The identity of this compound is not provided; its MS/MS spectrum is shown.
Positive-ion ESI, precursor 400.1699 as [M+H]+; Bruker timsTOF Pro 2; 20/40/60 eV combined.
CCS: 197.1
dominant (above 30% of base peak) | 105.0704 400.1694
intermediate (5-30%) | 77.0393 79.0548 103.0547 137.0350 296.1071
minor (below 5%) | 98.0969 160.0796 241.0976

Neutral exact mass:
399.1617
Ion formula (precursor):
C21H26N3O3S+
For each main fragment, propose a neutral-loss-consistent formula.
241.0976 C14H13N2O2+; 160.0796 C7H14NOS+; 137.0350 C6H5N2O2+; 105.0704 C8H9+; 103.0547 C8H7+; 79.0548 C6H7+; 77.0393 C6H5+
Fragment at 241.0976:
C14H13N2O2+
Neutral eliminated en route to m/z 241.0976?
C7H13NOS
Key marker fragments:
77.0393 = phenyl
Which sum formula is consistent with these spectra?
C21H25N3O3S
How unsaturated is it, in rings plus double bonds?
11
Substructures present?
urea; benzene ring; pyridine
Assigned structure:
c1cc(OCCc2ccccc2)ncc1NC(=O)N1CCC2CCC(C1)S2=O
